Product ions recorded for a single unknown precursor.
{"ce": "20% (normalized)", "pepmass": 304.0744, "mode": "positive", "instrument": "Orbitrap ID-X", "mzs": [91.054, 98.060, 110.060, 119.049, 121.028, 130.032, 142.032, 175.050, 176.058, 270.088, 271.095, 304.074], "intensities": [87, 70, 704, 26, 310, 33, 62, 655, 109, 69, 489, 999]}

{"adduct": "[M+H]+", "formula": "C14H13N3O3S", "groups": "lactam; thioether; benzene ring", "smiles": "Cc1nc(SCC2=NNC(=O)c3ccccc3O2)oc1C"}
